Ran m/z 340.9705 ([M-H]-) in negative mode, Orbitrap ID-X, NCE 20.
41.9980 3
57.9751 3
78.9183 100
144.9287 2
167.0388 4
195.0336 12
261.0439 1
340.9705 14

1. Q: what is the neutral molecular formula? C11H11BrN4O2S
2. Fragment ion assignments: 78.9183 Br-
3. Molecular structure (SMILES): Cc1nnc(N2CC(NC(=O)c3ccc(Br)o3)C2)s1
4. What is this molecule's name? 5-Bromo-N-[1-(5-methyl-1,3,4-thiadiazol-2-yl)azetidin-3-yl]furan-2-carboxamide
